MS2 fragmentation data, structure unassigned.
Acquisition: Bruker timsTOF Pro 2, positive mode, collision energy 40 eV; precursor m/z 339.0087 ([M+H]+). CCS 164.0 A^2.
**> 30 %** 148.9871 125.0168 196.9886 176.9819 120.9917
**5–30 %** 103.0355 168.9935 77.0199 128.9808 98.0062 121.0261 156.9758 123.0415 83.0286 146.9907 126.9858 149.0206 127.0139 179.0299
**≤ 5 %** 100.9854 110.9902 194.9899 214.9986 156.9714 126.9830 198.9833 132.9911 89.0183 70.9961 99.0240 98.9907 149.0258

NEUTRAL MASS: 338.0007
PRECURSOR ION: C11H10F3N2O3S2+
FRAGMENTS: 168.9935 C5H4F3OS+; 148.9871 C5H3F2OS+; 125.0168 C5H5N2S+; 120.9917 C4H3F2S+; 103.0355 C5H5F2+
FORMULA: C11H9F3N2O3S2
RDBE: 7
GROUPS: thiophene; trifluoromethyl
SMILES: O=S1(=O)CC(c2nc(-c3ccsc3)no2)C(C(F)(F)F)C1
